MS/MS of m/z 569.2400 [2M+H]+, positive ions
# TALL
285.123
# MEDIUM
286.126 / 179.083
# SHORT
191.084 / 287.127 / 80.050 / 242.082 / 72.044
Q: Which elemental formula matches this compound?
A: C16H16N2O3
Q: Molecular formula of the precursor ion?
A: C32H33N4O6+
Q: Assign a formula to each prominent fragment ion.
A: 285.123 C16H17N2O3+, 179.083 C9H11N2O2+
Q: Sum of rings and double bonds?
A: 10
Q: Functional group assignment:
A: amide; benzene ring; pyridine
Q: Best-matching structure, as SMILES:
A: Cn1ccc(C(=O)N2CCOc3ccccc3C2)cc1=O
Q: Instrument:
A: Bruker timsTOF Pro 2
Q: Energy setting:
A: 40 eV
Q: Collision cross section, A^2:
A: 225.2
